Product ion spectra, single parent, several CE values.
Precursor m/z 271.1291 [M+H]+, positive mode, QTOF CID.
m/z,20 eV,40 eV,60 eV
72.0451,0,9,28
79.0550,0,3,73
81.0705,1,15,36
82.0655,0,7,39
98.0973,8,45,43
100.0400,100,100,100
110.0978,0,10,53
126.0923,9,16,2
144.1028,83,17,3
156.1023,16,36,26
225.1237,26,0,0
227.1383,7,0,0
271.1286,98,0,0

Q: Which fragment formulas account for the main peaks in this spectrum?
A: 225.1237 C11H17N2O3+, 156.1023 C8H14NO2+, 144.1028 C7H14NO2+, 126.0923 C7H12NO+, 110.0978 C7H12N+, 100.0400 C4H6NO2+, 98.0973 C6H12N+, 82.0655 C5H8N+
Q: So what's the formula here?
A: C12H18N2O5
Q: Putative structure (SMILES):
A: CN1C(=O)OCC1C(=O)N1CCC(C)(C(=O)O)CC1
